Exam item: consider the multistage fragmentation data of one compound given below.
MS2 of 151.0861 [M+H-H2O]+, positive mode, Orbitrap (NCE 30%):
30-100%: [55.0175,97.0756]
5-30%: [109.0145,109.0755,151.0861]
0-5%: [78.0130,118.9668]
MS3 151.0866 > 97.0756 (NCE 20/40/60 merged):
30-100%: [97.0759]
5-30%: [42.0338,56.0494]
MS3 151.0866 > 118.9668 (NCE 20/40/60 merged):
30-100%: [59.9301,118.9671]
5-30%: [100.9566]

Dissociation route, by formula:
C8H11N2O+ -(C3H2O)-> C5H9N2+
Q: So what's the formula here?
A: C8H12N2O2
Q: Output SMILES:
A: Cc1cc(C)n(CCC(=O)O)n1
Q: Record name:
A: 3-(3,5-dimethyl-1H-pyrazol-1-yl)propanoic acid
